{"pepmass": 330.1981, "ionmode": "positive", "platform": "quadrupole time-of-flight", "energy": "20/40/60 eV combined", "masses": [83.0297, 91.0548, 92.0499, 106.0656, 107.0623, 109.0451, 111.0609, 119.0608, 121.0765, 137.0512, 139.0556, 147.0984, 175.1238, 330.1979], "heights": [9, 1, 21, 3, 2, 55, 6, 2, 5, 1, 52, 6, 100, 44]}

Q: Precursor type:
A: [M+H]+
Q: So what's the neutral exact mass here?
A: 329.1903
Q: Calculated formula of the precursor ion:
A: C19H25FN3O+
Q: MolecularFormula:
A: C19H24FN3O
Q: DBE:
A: 9
Q: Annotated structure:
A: COc1ccc(F)cc1CNC1CCN(Cc2ccncc2)CC1
